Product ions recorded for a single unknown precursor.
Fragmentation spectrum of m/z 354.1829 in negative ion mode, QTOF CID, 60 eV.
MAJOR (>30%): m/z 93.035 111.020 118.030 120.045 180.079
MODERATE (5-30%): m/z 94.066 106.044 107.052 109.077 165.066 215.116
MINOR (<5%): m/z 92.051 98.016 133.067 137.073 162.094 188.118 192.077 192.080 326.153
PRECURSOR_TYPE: [M-H]-. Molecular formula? C20H25N3O3. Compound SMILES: O=C1NC(=O)C2(CCC(NC3CC4(CCC4)Oc4ccccc43)CC2)N1.
